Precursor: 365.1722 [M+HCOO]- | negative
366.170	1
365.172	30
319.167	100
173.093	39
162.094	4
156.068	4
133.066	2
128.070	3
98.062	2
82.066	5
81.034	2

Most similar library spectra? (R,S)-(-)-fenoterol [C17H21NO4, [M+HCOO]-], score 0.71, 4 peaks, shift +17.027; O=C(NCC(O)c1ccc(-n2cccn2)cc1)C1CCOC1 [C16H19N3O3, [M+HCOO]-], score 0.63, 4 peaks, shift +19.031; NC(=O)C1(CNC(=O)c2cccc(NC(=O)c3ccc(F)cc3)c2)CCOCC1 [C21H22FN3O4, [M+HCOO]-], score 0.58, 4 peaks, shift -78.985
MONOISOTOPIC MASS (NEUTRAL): 320.1736
Possible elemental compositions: C10H24N8O2S (-0.9 ppm), C17H24N2O4 (+1.2 ppm), C15H26F2N2OS (+1.9 ppm), C11H25N6O3P (+4.4 ppm); 26 CHNOPSFCl formulas within 10 ppm
Proposed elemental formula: C17H24N2O4
Annotate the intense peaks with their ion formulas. 319.167 C17H23N2O4-; 173.093 C7H13N2O3-; 82.066 C5H8N-
What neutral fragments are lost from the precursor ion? CH2O2 (formic acid from the adduct) to 319.167
Q: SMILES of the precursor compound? O=C(NCCc1ccc2c(c1)CCO2)NCC1(CO)CCOC1
Putative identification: 1-[2-(2,3-dihydro-1-benzofuran-5-yl)ethyl]-3-{[3-(hydroxymethyl)oxolan-3-yl]methyl}urea
Which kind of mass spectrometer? Bruker timsTOF Pro 2
Energy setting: 20/40/60 eV combined
Collision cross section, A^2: 186.1
